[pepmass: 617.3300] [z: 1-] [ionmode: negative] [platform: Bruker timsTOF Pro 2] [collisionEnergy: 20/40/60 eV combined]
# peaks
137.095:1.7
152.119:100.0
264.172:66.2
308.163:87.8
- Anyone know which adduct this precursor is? [2M-H]-
- what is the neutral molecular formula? C15H23N3O4
- Fragmentation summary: 308.163 C15H22N3O4-; 264.172 C14H22N3O2-; 152.119 C8H14N3-
- How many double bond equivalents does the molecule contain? 6
- Functional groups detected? carboxylic acid, amide, pyrazole
- Which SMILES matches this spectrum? Cn1nc(C(C)(C)C)cc1NC(=O)C1(C(=O)O)CCOCC1
